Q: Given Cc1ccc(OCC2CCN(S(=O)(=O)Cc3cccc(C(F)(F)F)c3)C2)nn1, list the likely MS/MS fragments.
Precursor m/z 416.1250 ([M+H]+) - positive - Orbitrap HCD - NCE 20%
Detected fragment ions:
- 306.0770:100 [C13H15F3NO2S+]
- 242.1150:71
- 416.1249:53 [C18H21F3N3O3S+]
- 130.0318:28 [C5H8NOS+]
- 241.1072:25
- 240.0994:20
- 111.0550:16 [C5H7N2O+]
- 159.0417:16 [C8H6F3+]
- 352.1629:4
- 82.0648:3 [C5H8N+]
